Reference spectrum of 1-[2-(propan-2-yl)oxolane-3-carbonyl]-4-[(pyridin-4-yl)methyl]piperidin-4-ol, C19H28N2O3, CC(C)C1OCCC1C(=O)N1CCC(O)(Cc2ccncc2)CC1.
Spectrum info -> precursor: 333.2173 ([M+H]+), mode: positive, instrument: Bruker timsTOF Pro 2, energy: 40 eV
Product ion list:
[93.0580,5]
[94.0659,100]
[95.0862,25]
[100.0760,4]
[113.0968,3]
[123.0811,5]
[130.0654,3]
[132.0816,9]
[134.0962,2]
[144.0814,3]
[146.0972,60]
[158.0969,8]
[175.1236,68]
[222.1492,8]
[240.1599,2]
[259.1449,3]
[297.1967,3]
[315.2080,21]
[333.2181,4]
Ion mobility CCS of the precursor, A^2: 182.3
